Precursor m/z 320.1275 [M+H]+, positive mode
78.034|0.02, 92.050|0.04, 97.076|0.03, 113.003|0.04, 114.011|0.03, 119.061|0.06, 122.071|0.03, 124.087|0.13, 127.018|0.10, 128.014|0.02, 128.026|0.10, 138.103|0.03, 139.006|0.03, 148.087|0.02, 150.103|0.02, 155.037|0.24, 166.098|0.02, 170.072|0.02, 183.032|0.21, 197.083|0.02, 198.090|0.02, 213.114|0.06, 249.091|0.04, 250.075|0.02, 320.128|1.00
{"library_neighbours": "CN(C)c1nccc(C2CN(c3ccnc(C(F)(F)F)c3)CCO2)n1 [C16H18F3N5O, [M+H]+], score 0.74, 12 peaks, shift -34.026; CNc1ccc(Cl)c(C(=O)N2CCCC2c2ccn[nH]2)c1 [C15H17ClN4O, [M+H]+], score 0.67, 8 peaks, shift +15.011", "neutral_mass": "319.1200", "formula": "C15H18ClN5O", "fragments": "249.091 C12H14ClN4+; 213.114 C12H13N4+; 183.032 C8H8ClN2O+; 155.037 C7H8ClN2+; 138.103 C7H12N3+; 124.087 C6H10N3+; 119.061 C7H7N2+; 114.011 C5H5ClN+", "smiles": "CN(C)c1nccc(C2CN(c3ccncc3Cl)CCO2)n1", "name": "4-[4-(3-chloropyridin-4-yl)morpholin-2-yl]-N,N-dimethylpyrimidin-2-amine", "instrument": "Bruker timsTOF Pro 2", "collision_energy": "20/40/60 eV combined", "ccs": "172.2"}
